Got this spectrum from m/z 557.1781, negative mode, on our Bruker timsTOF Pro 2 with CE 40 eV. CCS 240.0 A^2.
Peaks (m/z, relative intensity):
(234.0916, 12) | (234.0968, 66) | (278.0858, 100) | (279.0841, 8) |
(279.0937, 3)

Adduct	[2M-H]-
Formula	C14H17NO3S
Smiles	O=C(O)c1ccc(CNC(=O)C2CCSCC2)cc1
